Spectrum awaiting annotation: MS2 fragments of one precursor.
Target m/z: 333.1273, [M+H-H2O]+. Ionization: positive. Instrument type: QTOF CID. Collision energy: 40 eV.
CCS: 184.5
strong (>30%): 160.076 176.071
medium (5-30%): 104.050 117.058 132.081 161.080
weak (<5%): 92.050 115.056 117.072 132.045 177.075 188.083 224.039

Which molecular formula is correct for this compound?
C17H22N2O4S
Translate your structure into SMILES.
O=C1CCCN1c1ccc(S(=O)(=O)N2CCC(O)(C3CC3)C2)cc1
